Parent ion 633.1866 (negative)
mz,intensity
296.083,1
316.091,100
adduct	[2M-H]-
formula	C16H13F2N3O2
precursor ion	C32H25F4N6O4-
rdbe	11
instrument	Bruker timsTOF Pro 2
collision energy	40 eV
ccs	287.2
